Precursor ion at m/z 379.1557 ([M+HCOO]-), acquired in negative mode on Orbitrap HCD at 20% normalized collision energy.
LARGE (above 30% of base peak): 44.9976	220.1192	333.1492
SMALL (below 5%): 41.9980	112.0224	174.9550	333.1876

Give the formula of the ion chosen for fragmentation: C16H23N6O3S-. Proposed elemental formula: C15H22N6OS. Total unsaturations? 8. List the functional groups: amide, thiazole, pyrimidine. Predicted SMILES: CCNc1cc(NCCNC(=O)c2sc(C)nc2C)nc(C)n1.
